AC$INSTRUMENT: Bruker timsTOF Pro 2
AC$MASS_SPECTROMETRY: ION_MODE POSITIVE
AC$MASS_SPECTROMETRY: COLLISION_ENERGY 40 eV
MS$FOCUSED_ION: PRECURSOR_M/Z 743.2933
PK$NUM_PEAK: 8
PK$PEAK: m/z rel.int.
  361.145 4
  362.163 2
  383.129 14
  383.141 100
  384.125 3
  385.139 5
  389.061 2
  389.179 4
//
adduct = [2M+Na]+
formula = C19H24N2O3S
precursor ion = C38H48N4NaO6S2+
